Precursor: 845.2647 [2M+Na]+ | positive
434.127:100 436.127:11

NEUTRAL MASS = 411.1365
FORMULA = C20H21N5O3S
INSTRUMENT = Bruker timsTOF Pro 2
COLLISION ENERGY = 40 eV
CCS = 278.2
